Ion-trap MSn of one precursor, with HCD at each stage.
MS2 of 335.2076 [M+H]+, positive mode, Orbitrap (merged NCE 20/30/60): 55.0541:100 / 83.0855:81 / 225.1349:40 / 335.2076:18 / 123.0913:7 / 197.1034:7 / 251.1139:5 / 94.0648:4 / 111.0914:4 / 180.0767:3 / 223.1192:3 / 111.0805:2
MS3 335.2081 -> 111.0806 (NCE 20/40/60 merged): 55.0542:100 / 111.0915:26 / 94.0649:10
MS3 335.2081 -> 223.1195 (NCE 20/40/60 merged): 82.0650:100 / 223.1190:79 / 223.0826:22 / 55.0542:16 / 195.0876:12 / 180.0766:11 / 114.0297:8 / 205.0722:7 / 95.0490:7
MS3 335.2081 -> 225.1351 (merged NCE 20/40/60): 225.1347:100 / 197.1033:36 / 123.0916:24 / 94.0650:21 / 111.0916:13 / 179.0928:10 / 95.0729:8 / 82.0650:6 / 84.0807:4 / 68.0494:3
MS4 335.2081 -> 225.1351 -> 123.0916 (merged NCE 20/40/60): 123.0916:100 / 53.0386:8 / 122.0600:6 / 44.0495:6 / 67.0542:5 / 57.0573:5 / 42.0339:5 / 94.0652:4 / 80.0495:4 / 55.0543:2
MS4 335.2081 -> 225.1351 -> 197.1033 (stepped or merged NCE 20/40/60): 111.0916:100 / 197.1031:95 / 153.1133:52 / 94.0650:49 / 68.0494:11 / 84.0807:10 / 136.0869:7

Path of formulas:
C17H27N4O3+ -(C10H16N4O2)-> C7H11O+
C17H27N4O3+ -(C7H12O)-> C10H15N4O2+
C17H27N4O3+ -(C7H10O)-> C10H17N4O2+ -(C2H4)-> C8H13N4O2+
{"formula": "C17H26N4O3", "smiles": "C=CC(C)(CC)C(=O)N1CCC(c2nc(C(=O)OCC)n[nH]2)CC1"}
